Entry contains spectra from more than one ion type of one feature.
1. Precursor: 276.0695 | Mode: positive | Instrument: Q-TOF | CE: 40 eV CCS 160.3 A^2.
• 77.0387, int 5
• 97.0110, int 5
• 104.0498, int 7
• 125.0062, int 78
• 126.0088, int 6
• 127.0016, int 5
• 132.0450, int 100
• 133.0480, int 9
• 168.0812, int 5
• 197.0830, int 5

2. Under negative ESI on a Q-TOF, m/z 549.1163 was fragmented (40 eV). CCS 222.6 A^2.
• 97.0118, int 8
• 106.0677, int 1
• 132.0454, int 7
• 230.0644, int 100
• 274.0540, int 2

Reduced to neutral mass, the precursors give 275.0622 from 276.0695 as [M+H]+; 275.0618 from 549.1163 as [2M-H]-.
formula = C14H13NO3S
fragments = from the [M+H]+ precursor, 132.0450 C8H6NO+; 125.0062 C6H5OS+; 104.0498 C7H6N+; 97.0110 C5H5S+; 77.0387 C6H5+
smiles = Cc1ccc(C(=O)Nc2cccc(CC(=O)O)c2)s1
